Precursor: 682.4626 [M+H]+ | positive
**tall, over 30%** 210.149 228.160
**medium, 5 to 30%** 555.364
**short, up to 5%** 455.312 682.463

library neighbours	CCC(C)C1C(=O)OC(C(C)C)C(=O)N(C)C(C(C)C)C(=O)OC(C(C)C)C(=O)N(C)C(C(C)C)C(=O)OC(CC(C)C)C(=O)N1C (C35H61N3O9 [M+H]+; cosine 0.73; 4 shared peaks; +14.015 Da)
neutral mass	681.4564
formula	C36H63N3O9
class	Peptidomimetics / Depsipeptides
smiles	CN1C(=O)C(C(C)C)OC(=O)C(C(C)CC)N(C)C(=O)C(C(C)C)OC(=O)C(C(C)CC)N(C)C(=O)C(C(C)C)OC(=O)C1C(C)CC
name	Enniatin A
main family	Nectriaceae
instrument	Orbitrap ID-X
collision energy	NCE 20%
